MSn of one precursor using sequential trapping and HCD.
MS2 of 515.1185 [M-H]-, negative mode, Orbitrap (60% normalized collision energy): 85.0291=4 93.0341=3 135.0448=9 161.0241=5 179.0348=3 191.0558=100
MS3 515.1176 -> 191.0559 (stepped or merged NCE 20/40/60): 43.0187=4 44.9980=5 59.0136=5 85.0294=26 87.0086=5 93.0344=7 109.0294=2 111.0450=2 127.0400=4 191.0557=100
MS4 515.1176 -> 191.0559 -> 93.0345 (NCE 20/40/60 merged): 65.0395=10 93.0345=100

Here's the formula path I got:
C25H23O12- -(C18H12O6)-> C7H11O6- -(CH6O5)-> C6H5O-
FORMULA: C25H24O12
CLASS: Organooxygen compounds / Alcohols and polyols
SMILES: C(=CC(=O)OC1(C(=O)O)CC(O)C(O)C(OC(=O)C=Cc2ccc(O)c(O)c2)C1)c1ccc(O)c(O)c1
NAME: Cynarin
REPORTED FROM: Echinacea angustifolia, Cynara cardunculus, among others
